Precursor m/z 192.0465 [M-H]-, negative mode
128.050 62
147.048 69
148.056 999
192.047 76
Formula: C10H8FNO2
Fragments: 148.056 C9H7FN-, 147.048 C9H6FN-, 128.050 C9H6N-
Smiles: Cc1cc(F)cc2[nH]c(C(=O)O)cc12
Instrument: Orbitrap ID-X
Collision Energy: NCE 20/30/60 merged
